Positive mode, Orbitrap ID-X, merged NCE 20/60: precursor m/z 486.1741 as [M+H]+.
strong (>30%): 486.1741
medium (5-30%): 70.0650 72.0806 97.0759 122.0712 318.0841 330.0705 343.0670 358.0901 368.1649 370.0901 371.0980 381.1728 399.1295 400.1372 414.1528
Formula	C22H27N7O2S2
Smiles	CCOC(=O)CSc1nc2ccc(Nc3nc(N4CCCC4)nc(N4CCCC4)n3)cc2s1
